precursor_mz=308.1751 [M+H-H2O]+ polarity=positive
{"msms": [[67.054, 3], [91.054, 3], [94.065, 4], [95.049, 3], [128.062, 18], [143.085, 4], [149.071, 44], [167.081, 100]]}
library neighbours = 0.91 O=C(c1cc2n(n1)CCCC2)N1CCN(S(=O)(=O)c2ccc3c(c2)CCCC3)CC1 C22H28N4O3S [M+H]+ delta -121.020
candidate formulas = C14H24ClN7 (+0.7 ppm), C19H23N3O2 (-2.0 ppm), C10H25FN7O2P (-2.3 ppm), C14H26F3N3S (-4.8 ppm); 14 CHNOPSFCl formulas within 5 ppm
formula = C19H23N3O2
diagnostic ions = 91.054 = benzyl/tropylium
smiles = O=C(NCC1(C(O)c2ccccc2)CC1)c1n[nH]c2c1CCCC2
instrument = Orbitrap ID-X
collision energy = 60% (normalized)
